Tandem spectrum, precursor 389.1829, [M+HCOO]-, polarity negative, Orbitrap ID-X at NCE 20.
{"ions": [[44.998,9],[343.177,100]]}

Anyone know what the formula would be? C18H24N4O3. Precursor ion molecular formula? C19H25N4O5-. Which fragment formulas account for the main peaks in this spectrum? 343.177 C18H23N4O3-. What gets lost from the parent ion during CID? CH2O2 (formic acid from the adduct) to 343.177. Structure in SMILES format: C1CC(NC(=O)NC(C)c2cccc(O)c2)C(c2cnn(C)c2C)O1.
